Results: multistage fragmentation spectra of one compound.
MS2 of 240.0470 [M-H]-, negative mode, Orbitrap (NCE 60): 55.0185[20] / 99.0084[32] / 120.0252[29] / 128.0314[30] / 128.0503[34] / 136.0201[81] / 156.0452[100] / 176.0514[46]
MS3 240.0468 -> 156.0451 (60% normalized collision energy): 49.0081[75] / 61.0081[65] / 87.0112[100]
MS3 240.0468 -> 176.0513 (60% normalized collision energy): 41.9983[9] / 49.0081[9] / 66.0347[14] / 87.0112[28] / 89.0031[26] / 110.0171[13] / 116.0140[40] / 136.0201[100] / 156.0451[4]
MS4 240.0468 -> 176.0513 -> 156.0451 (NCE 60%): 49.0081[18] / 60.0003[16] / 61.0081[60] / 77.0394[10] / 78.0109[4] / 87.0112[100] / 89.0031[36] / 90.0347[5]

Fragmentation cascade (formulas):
C11H8F2NO3- -(CH2F2O2)-> C10H6NO-
C11H8F2NO3- -(CHFO2)-> C10H7FNO- -(FH)-> C10H6NO-
- Top-ranked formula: C11H9F2NO3
- Structure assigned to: 1-(2,4-difluorophenyl)-5-oxopyrrolidine-3-carboxylic acid
- What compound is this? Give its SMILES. O=C(O)C1CC(=O)N(c2ccc(F)cc2F)C1
